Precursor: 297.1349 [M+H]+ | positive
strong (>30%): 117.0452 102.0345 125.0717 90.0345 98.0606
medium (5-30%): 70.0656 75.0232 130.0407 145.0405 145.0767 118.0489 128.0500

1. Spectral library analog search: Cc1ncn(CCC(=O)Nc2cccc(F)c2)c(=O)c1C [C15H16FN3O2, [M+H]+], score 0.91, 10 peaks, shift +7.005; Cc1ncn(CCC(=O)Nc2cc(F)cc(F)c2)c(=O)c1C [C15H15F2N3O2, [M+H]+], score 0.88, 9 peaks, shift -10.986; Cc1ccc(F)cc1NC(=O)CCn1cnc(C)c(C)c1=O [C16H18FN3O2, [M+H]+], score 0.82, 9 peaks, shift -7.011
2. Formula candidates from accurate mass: C16H16N4O2 (+1.0 ppm), C8H17F5N4O2 (+1.5 ppm), C13H20ClF3N2 (+3.1 ppm); 28 CHNOPSFCl formulas within 10 ppm
3. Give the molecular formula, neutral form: C16H16N4O2
4. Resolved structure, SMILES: Cc1ncn(CCC(=O)Nc2cccc(C#N)c2)c(=O)c1C
5. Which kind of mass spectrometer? Bruker timsTOF Pro 2
6. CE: 60 eV
7. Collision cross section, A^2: 177.0
